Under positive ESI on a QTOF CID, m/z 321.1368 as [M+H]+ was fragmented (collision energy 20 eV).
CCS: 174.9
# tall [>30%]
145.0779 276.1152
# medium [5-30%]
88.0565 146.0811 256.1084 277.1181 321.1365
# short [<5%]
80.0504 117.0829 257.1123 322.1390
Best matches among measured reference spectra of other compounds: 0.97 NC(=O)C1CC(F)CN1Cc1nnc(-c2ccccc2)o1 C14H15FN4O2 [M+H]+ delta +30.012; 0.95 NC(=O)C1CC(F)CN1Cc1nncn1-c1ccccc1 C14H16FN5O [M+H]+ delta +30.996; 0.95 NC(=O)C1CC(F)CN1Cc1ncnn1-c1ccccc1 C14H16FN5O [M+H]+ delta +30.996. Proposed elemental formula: C15H17FN4O3. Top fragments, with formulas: 276.1152 C14H15FN3O2+; 256.1084 C14H14N3O2+; 145.0779 C6H10FN2O+. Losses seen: CH3NO (formamide (or NH3 + CO)) to 276.1152. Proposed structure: O=C(CN1CC(F)CC1C(N)=O)N1CC(=O)Nc2ccccc21.
